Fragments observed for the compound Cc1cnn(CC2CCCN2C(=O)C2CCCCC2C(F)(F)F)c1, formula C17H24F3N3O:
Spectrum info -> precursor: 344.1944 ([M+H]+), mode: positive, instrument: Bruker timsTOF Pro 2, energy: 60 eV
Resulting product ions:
mass_to_charge = { 67.054,84.081,85.045,91.054,95.029,103.036,109.045,111.061,131.067,151.074,163.073,262.142 };
rel = { 7,100,6,19,6,7,40,88,67,6,4,29 };
Collision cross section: 175.4
